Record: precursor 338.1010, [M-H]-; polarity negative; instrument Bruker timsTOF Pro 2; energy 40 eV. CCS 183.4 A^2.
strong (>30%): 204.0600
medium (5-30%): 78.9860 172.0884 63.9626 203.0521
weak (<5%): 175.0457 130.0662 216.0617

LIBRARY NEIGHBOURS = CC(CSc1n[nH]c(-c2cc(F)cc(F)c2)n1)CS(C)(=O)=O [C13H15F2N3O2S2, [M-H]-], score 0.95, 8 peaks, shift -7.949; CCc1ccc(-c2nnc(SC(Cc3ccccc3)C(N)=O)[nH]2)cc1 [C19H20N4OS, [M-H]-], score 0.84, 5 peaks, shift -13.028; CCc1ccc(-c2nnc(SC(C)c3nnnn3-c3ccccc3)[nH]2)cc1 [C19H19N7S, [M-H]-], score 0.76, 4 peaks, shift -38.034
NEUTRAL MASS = 339.1075
FORMULA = C15H21N3O2S2
PRECURSOR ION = C15H20N3O2S2-
SMILES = CCc1ccc(-c2nnc(SCC(C)CS(C)(=O)=O)[nH]2)cc1
